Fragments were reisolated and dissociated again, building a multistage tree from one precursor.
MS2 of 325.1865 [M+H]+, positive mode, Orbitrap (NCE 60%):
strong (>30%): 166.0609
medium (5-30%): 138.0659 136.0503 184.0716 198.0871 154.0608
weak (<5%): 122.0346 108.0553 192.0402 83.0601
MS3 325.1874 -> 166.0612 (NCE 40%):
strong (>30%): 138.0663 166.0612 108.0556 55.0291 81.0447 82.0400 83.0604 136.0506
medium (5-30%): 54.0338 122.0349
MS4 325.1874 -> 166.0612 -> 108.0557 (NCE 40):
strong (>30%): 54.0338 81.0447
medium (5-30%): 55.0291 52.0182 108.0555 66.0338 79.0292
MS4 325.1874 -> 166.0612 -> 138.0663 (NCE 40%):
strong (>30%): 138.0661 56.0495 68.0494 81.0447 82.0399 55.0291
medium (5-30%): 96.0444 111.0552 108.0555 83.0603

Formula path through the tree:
C15H25N4O4+ -(C8H17NO2)-> C7H8N3O2+ -(C2H2O2)-> C5H6N3+
C15H25N4O4+ -(C8H17NO2)-> C7H8N3O2+ -(CO)-> C6H8N3O+
formula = C15H24N4O4
smiles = COC(=O)c1c(NC(=O)NCCCC(C)C)nc2n1CCOC2
